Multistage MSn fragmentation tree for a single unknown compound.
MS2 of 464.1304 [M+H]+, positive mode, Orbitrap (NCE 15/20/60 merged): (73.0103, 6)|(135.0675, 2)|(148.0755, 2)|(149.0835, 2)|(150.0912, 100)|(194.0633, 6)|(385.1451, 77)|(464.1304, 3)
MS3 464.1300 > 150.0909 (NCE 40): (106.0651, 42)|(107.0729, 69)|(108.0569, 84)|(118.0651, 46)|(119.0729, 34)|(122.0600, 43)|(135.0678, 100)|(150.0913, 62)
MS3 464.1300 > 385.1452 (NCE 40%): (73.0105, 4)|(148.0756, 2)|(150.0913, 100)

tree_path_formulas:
C21H26N3O5S2+ -(C12H14N2O4S2)-> C9H12NO+
C21H26N3O5S2+ -(CH3O2S)-> C20H23N3O3S+
{"formula": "C21H25N3O5S2", "smiles": "COc1ccc(N(C(C)C(=O)NN=Cc2ccc(OC3CSC3)cc2)S(C)(=O)=O)cc1"}
